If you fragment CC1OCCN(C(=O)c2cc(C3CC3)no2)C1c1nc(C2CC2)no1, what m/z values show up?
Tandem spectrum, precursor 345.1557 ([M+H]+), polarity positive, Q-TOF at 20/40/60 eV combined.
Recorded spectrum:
100.076: 7 (C5H10NO+)
108.045: 9 (C6H6NO+)
117.070: 5
136.040: 33 (C7H6NO2+)
172.076: 12
207.113: 3 (C11H15N2O2+)
235.108: 100 (C12H15N2O3+)
345.156: 14 (C17H21N4O4+)
CCS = 186.6
